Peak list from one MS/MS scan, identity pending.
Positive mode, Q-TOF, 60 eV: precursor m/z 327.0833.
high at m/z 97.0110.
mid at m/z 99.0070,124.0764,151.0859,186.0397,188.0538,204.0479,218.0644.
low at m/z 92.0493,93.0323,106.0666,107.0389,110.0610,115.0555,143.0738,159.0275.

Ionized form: [M+H]+. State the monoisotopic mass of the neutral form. 326.0759. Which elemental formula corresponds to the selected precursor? C14H19N2O3S2+. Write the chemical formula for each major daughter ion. 218.0644 C12H12NOS+, 204.0479 C11H10NOS+, 188.0538 C11H10NS+, 124.0764 C7H10NO+, 97.0110 C5H5S+. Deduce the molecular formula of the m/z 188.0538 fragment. C11H10NS+. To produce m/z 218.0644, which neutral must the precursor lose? C2H7NO2S. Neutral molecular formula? C14H18N2O3S2. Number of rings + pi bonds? 7. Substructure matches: methoxy; aniline nitrogen; sulfonamide; benzene ring; thiophene. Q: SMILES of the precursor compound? COc1cc(NCc2ccsc2)ccc1S(=O)(=O)N(C)C.
